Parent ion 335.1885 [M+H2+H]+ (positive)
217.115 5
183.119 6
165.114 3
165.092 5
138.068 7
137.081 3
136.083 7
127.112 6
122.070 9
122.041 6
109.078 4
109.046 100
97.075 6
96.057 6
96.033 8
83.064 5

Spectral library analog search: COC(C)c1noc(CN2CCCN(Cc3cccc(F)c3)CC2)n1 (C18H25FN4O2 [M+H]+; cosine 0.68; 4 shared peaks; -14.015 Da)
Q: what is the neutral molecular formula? C17H21FN4O2
Groups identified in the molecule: alcohol, tertiary amine, benzene ring, piperazine, aryl fluoride
Any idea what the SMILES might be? OCCOc1cncc(N2CCN(Cc3cccc(F)c3)CC2)n1
Instrument: Bruker timsTOF Pro 2
Energy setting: 60 eV
Collision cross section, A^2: 184.6
